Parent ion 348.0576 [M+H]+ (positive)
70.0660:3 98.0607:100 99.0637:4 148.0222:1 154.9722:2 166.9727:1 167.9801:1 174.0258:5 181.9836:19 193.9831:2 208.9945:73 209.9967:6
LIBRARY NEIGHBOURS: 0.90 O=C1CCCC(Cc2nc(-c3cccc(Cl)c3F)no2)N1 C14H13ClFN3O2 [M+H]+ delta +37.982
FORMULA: C16H14ClN3O2S
PRECURSOR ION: C16H15ClN3O2S+
FRAGMENTS: 208.9945 C9H6ClN2S+; 98.0607 C5H8NO+; 70.0660 C4H8N+
SMILES: O=C1CCCC(Cc2nc(-c3sc4ccccc4c3Cl)no2)N1
NAME: 6-{[3-(3-chloro-1-benzothiophen-2-yl)-1,2,4-oxadiazol-5-yl]methyl}piperidin-2-one
INSTRUMENT: Bruker timsTOF Pro 2
COLLISION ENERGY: 40 eV
CCS: 179.6
